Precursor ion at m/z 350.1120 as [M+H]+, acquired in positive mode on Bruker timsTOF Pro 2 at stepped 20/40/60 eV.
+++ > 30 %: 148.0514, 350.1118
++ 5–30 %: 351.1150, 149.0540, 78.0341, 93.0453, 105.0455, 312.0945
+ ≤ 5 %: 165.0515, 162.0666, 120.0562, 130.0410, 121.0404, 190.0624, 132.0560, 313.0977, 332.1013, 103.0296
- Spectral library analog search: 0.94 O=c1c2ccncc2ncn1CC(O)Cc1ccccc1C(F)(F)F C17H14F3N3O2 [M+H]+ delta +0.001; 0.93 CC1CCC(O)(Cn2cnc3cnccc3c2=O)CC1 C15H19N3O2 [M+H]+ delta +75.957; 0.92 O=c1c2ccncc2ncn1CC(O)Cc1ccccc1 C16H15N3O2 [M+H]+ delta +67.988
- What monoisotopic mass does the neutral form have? 349.1038
- Formulas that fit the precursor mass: C17H14F3N3O2 (+2.6 ppm), C14H18ClF6N (+4.4 ppm), C12H15ClF3N7 (+5.1 ppm); 87 CHNOPSFCl formulas within 10 ppm
- Best-fit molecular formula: C17H14F3N3O2
- Which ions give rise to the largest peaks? 312.0945 C17H12F2N3O+, 165.0515 C10H7F2+, 162.0666 C8H8N3O+
- Structure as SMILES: O=c1c2ccncc2ncn1CC(O)Cc1ccc(C(F)(F)F)cc1
